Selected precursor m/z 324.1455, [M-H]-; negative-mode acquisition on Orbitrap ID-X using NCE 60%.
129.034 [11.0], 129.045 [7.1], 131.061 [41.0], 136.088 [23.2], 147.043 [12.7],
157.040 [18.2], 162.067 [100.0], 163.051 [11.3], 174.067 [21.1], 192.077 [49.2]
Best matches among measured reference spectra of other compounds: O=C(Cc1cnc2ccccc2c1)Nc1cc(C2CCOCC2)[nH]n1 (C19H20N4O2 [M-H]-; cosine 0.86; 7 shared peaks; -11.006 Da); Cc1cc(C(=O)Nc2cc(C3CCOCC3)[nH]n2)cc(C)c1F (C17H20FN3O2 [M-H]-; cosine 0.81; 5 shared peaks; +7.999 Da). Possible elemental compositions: C12H20ClN9 (-0.7 ppm), C13H24FNO7 (-2.8 ppm), C17H19N5O2 (-3.4 ppm), C15H18F3N5 (+4.1 ppm); 16 CHNOPSFCl formulas within 5 ppm. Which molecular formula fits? C17H19N5O2. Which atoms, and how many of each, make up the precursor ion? C17H18N5O2-. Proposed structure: O=C(Cc1ccc2cn[nH]c2c1)Nc1cc(C2CCOCC2)[nH]n1.
